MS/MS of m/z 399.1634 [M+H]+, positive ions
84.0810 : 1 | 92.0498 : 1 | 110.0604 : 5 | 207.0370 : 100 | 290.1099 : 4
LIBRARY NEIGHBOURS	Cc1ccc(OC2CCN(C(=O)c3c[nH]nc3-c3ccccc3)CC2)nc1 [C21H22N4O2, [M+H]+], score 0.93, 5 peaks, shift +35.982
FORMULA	C21H20F2N4O2
SMILES	Cc1ccc(OC2CCN(C(=O)c3c[nH]nc3-c3c(F)cccc3F)CC2)nc1
INSTRUMENT	Bruker timsTOF Pro 2
COLLISION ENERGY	40 eV
CCS	186.2
